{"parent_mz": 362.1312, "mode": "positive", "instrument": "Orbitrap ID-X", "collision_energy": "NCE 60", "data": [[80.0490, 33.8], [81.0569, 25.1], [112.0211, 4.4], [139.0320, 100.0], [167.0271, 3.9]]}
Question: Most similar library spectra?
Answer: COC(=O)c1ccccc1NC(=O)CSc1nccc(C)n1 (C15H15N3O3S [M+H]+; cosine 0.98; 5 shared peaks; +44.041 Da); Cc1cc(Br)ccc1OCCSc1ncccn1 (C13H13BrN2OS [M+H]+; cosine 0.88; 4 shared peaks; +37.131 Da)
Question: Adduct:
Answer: [M+H]+
Question: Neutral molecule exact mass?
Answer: 361.1249
Question: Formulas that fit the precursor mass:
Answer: C11H25FN3O5PS (+0.7 ppm), C19H21FNO3P (-1.1 ppm), C21H19N3OS (-2.7 ppm), C15H18F3N3O4 (-2.8 ppm), C21H16FN3O2 (+3.5 ppm); 43 CHNOPSFCl formulas within 5 ppm
Question: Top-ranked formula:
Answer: C21H19N3OS
Question: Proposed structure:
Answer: c1(SCC(=O)N2c3ccccc3CCc3ccccc32)nccc(C)n1
